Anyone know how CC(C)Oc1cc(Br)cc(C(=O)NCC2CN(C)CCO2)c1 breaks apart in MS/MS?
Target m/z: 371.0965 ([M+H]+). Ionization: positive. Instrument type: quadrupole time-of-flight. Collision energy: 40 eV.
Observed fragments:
M/Z	I(rel)	annotation
114.0925	142	C6H12NO+
142.9503	36	C5H4Br+
170.9446	159	C6H4BrO+
198.9399	1000	C7H4BrO2+
240.9865	343	C10H10BrO2+
